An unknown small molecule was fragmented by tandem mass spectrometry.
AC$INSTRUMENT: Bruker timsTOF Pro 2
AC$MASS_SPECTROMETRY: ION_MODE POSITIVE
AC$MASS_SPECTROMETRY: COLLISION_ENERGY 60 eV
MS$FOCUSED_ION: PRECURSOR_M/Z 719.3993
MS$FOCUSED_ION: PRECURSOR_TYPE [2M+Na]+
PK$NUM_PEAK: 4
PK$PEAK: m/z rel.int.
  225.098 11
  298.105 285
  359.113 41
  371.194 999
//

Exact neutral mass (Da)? 348.2049
Which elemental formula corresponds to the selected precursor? C38H56N4NaO8+
Peak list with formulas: 371.194 C19H28N2NaO4+; 298.105 C15H17NNaO4+
Q: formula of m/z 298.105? C15H17NNaO4+
What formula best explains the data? C19H28N2O4
How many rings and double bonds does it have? 7
Functional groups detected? amide; benzene ring
Suggested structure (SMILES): CCC(C)NC(=O)c1ccccc1NC(=O)C(C)OCC1CCCO1
